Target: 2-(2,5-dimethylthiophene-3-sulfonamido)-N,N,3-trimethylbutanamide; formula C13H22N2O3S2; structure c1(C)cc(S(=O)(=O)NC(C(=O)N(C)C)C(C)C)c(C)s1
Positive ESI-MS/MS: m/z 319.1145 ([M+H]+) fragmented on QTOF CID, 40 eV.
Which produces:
- 111.0267(1.00) [C6H7S+]
- 174.9887(0.60) [C6H7O2S2+]
- 127.0217(0.39)
- 77.0387(0.12)
- 67.0548(0.09) [C5H7+]
- 176.9851(0.07)
- 78.0462(0.06)
- 113.0226(0.06)
- 158.9936(0.06) [C6H7OS2+]
- 108.0117(0.04)
- 139.0327(0.04)
- 72.0449(0.04) [C3H6NO+]
CCS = 169.2
